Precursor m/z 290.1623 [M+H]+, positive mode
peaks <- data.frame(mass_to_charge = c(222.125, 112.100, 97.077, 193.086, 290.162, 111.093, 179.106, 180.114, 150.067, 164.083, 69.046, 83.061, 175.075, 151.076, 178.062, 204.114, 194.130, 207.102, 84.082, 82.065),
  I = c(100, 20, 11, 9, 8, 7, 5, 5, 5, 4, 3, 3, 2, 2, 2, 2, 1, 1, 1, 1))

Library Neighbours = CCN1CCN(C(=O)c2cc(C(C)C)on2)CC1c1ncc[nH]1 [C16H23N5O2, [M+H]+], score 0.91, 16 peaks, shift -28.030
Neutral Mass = 289.1539
Formula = C14H19N5O2
Precursor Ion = C14H20N5O2+
Fragments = 222.125 C11H16N3O2+; 112.100 C6H12N2+; 97.077 C5H9N2+
Smiles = CCN1CCN(C(=O)c2cc(C)on2)CC1c1ncc[nH]1
Instrument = Bruker timsTOF Pro 2
Collision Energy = stepped 20/40/60 eV
Ccs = 164.3
